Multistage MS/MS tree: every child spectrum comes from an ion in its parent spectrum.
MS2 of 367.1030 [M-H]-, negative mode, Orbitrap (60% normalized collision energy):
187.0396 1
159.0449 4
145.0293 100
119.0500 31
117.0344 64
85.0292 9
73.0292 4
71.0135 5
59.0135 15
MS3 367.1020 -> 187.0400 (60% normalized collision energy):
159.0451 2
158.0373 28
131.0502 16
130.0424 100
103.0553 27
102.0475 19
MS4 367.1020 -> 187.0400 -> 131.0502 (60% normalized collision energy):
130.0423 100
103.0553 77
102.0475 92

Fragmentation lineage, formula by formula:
C17H19O9- -(C6H12O6)-> C11H7O3- -(C2O2)-> C9H7O-
FORMULA	C17H20O9
CLASS	Phenylpropanoids and polyketides > Cinnamic acids and derivatives > Hydroxycinnamic acids and derivatives
SMILES	CC(=O)OC1C(O)C(CO)OC(O)C1OC(=O)C=Cc1ccc(O)cc1
